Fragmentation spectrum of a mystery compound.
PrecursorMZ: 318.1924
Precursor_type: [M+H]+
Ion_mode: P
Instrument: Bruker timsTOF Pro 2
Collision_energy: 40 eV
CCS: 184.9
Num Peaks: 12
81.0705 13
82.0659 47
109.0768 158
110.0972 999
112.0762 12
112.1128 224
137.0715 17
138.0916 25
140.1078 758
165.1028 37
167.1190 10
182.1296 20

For [M+H]+ the neutral molecule weighs 318.1924 - 1.0073 = 317.1851.
Accurate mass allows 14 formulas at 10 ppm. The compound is C16H23N5O2 (-0.2 ppm, 8 rings plus double bonds).
Can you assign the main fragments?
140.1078 C8H14NO+, loss of C8H10N4O
112.1128 C7H14N+, loss of C9H10N4O2
110.0972 C7H12N+, loss of C9H12N4O2
109.0768 C6H9N2+, loss of C10H15N3O2
82.0659 C5H8N+, loss of C11H16N4O2
Fragment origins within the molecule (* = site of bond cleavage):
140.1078 *C1CN2CCCCC2CO1
112.1128 *CC1CCCCN1C*
110.0972 *CC1CCCCN1C*
109.0768 *Cn1nc(C)cc1C
Name: 5-[(3,5-dimethyl-1H-pyrazol-1-yl)methyl]-3-{octahydropyrido[2,1-c][1,4]oxazin-3-yl}-1,2,4-oxadiazole; Formula: C16H23N5O2; SMILES: Cc1cc(C)n(Cc2nc(C3CN4CCCCC4CO3)no2)n1
